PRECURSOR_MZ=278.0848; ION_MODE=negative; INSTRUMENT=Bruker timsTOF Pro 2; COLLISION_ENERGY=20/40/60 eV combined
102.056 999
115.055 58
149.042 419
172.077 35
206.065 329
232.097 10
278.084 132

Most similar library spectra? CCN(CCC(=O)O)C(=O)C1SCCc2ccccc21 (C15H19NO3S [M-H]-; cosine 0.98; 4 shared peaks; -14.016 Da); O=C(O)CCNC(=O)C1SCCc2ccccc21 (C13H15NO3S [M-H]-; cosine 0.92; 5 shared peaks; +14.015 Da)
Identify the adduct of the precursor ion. [M-H]-
Which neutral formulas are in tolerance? C14H17NO3S (-3.0 ppm), C12H11F2N5O (-3.9 ppm), C8H15FN5O3P (+8.7 ppm), C9H14F5NO3 (+9.6 ppm); 26 CHNOPSFCl formulas within 10 ppm
Which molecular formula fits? C14H17NO3S
Annotated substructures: carboxylic acid, amide, thioether, benzene ring
Structure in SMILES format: CN(CCC(=O)O)C(=O)C1SCCc2ccccc21
